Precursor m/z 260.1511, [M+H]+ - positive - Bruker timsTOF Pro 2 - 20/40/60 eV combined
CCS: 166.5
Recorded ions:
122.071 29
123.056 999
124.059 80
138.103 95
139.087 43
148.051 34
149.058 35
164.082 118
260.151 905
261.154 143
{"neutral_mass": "259.1433", "precursor_ion": "C13H18N5O+", "fragments": "164.082 C8H10N3O+; 149.058 C7H7N3O+; 148.051 C7H6N3O+; 138.103 C7H12N3+; 123.056 C6H7N2O+", "formula": "C13H17N5O", "rdbe": "8", "groups": "amide, pyrazole, pyrimidine", "smiles": "c1nn(C)c(C)c1C(=O)Nc1cnc(C(C)C)nc1"}
